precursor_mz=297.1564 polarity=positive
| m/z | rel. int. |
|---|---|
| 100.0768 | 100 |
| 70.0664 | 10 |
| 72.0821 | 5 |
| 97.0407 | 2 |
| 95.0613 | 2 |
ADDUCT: [M+H]+
FORMULA: C13H20N4O4
FRAGMENTS: 100.0768 C5H10NO+; 72.0821 C4H10N+; 70.0664 C4H8N+
SMILES: o1nc(C)nc1COC1CN(C(=O)C2CN(C)CCO2)C1
NAME: 4-methyl-2-{3-[(3-methyl-1,2,4-oxadiazol-5-yl)methoxy]azetidine-1-carbonyl}morpholine
INSTRUMENT: Bruker timsTOF Pro 2
COLLISION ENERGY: 40 eV
CCS: 169.4
